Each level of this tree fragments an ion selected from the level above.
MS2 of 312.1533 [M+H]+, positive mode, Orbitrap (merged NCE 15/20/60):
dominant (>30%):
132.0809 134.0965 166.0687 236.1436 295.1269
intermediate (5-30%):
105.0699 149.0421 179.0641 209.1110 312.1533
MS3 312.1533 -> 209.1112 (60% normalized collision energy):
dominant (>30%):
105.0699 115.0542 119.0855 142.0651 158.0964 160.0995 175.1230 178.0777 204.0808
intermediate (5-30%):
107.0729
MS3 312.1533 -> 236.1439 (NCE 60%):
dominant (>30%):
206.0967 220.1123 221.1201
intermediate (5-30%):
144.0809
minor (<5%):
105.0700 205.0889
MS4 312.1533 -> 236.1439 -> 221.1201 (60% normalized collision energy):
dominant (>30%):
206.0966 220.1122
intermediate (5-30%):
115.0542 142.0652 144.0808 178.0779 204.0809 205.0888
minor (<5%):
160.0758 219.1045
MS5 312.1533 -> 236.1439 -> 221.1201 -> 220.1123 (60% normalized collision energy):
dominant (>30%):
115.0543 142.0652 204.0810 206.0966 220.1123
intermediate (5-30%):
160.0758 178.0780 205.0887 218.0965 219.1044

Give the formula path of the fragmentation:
C18H22N3S+ -(CH4N2S)-> C17H18N+ -(CH3)-> C16H15N+ -(H)-> C16H14N+
Formula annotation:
C18H21N3S
Putative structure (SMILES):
CCC1(c2ccccc2)NC(=S)N(c2ccc(C)c(C)c2)N1
